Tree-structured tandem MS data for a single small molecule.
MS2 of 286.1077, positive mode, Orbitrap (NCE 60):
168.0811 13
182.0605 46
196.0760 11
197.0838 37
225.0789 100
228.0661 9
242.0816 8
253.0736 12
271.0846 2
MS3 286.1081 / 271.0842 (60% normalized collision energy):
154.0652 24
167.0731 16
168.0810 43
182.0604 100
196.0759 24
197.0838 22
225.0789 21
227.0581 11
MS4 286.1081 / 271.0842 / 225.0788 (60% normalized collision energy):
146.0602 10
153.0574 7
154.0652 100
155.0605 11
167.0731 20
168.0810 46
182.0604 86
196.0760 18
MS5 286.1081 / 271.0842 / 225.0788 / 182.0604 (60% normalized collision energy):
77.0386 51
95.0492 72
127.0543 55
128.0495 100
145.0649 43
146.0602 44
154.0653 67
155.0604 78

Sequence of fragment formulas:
C16H16NO4+, minus CH3 gives C15H13NO4+, minus CH2O2 gives C14H11NO2+, minus C2H3O gives C12H8NO+
ADDUCT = [M+H]+
FORMULA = C16H15NO4
SMILES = COc1cc2c(c(OC)c1O)c(=O)c1ccccc1n2C
